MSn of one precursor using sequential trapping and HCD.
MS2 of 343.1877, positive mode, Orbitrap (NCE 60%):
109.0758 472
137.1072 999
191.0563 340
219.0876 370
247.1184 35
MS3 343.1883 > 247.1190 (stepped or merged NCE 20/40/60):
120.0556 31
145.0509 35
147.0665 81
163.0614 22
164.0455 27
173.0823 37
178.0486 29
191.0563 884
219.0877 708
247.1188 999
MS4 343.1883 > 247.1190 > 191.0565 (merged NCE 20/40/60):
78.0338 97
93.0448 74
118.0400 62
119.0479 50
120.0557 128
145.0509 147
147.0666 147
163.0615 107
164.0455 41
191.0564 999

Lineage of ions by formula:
C17H23N6O2+ -(C5H8N2)-> C12H15N4O2+ -(C4H8)-> C8H7N4O2+
Question: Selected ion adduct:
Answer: [M+H]+
Question: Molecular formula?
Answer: C17H22N6O2
Question: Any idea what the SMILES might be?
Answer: CCn1c(NCCCn2nc(C)cc2C)nc2cc(C(=O)O)cnc21
